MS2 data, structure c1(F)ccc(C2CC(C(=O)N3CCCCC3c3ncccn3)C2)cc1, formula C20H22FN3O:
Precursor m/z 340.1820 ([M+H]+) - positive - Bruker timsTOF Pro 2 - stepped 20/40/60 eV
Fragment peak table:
340.1824 18 C20H23FN3O+
164.1191 100
149.0766 22 C10H10F+
147.0610 2 C10H8F+
134.0532 4 C9H7F+
129.0702 3 C10H9+
109.0452 29 C7H6F+
84.0815 14 C5H10N+
81.0455 12
